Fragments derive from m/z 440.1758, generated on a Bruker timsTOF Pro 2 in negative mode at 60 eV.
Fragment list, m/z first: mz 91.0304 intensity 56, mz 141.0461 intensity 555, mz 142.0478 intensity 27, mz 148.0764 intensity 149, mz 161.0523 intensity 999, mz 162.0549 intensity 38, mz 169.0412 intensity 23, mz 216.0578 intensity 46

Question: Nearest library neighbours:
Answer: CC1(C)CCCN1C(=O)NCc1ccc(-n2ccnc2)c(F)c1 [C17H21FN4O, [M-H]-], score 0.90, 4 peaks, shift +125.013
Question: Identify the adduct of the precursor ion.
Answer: [M+HCOO]-
Question: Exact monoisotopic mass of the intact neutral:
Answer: 395.1758
Question: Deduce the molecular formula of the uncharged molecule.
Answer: C21H22FN5O2
Question: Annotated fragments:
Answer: 161.0523 C9H6FN2-; 148.0764 C9H10NO-; 141.0461 C9H5N2-
Question: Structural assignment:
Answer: CN(C)C(=O)c1ccc(CNC(=O)NCc2ccc(-n3ccnc3)c(F)c2)cc1
